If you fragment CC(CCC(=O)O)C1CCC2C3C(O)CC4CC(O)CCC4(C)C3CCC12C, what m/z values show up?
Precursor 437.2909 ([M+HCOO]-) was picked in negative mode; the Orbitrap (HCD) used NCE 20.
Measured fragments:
abundant:
391.2839 [C24H39O4-]
less abundant:
44.9976 [CHO2-]
low abundance:
409.2946
